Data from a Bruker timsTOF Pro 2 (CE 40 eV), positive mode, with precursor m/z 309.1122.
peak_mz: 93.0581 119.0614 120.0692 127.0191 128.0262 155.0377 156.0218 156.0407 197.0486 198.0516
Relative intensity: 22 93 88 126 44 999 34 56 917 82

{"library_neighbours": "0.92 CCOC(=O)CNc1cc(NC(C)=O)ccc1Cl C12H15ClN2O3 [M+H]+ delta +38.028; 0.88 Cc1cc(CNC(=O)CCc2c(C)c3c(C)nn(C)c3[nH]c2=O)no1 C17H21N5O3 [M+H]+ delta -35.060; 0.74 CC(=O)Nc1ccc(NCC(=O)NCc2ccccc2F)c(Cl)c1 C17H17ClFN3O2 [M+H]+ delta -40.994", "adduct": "[M+H]+", "neutral_mass": "308.1040", "candidate_formulas": "C13H22Cl2N2O2 (-3.0 ppm), C14H17ClN4O2 (+3.0 ppm), C11H21Cl2F3N2 (+5.0 ppm); 52 CHNOPSFCl formulas within 10 ppm", "formula": "C14H17ClN4O2", "smiles": "CCCc1noc(CNc2cc(NC(C)=O)ccc2Cl)n1"}
